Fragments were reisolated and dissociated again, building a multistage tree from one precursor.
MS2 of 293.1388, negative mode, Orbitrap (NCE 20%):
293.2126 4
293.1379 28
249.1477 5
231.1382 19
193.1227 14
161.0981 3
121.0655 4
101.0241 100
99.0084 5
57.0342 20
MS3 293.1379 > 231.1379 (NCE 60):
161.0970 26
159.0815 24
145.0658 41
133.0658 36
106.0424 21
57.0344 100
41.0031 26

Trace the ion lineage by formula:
C16H21O5- -(CH2O3)-> C15H19O2-
Q: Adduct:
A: [M-H]-
Q: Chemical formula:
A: C16H22O5
Q: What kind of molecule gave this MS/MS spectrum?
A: Fatty Acyls / Fatty acids and conjugates
Q: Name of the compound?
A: (E)-4-hydroxy-4-[4-oxo-2-[(E)-6-oxohept-1-enyl]cyclopentyl]but-2-enoic acid
Q: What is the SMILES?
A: C1C(=O)CC(C(O)C=CC(=O)O)C1C=CCCCC(C)=O
Q: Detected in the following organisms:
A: Mallotus nudiflorus, Cylindrocarpon obtusisporum
